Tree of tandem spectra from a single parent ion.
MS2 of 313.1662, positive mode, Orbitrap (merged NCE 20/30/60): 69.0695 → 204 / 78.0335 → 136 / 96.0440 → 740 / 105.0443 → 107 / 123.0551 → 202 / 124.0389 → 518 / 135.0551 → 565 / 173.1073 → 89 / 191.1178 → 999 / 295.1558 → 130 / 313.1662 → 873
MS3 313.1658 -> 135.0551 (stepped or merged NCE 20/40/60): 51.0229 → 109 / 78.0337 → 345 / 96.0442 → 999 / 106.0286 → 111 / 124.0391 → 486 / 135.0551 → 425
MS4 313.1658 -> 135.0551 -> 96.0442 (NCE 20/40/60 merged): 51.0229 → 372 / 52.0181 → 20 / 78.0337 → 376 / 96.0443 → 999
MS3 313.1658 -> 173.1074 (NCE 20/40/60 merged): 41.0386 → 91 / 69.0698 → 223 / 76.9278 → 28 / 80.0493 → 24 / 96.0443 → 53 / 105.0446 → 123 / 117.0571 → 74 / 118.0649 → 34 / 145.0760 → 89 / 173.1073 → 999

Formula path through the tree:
C17H21N4O2+ -(C10H14N2O)-> C7H7N2O+ -(C2HN)-> C5H6NO+
C17H21N4O2+ -(C6H8N2O2)-> C11H13N2+
Adduct: [M+H]+
Q: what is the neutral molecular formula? C17H20N4O2
Report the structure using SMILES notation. O=C(NCCCCCNC(=O)c1ccccn1)c1ccccn1
